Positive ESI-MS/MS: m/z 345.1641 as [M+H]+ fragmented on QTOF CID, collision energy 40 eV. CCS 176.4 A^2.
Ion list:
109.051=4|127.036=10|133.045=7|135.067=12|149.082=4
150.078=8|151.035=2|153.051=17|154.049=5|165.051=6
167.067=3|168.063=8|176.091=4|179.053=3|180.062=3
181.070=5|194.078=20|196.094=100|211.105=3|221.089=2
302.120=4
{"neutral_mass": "344.1561", "precursor_ion": "C17H19F2N6+", "fragments": "196.094 C11H12F2N+; 194.078 C11H10F2N+; 153.051 C9H7F2+", "formula": "C17H18F2N6", "rdbe": "11", "groups": "tertiary amine; aniline nitrogen; benzene ring; pyrrolidine; pyrimidine; aryl fluoride", "smiles": "Cc1cc(NC2CCN(C)C2c2ccc(F)c(F)c2)n2ncnc2n1"}
